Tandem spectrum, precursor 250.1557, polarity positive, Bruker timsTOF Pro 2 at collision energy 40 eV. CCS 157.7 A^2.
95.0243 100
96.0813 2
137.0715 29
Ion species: [M+H]+
Neutral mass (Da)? 249.1477
Formula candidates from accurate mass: C10H20FN3O3 (-1.8 ppm), C13H19N3O2 (+2.8 ppm), C11H24NO3P (-3.8 ppm), C12H24ClNO2 (-4.5 ppm), C8H20ClN7 (+6.2 ppm)
Molecular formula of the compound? C13H19N3O2
functional_groups: amide, alcohol, pyrrolidine, pyrazole
Annotated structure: CC(C)n1ccc(C(=O)N2CC(O)C3(CC3)C2)n1
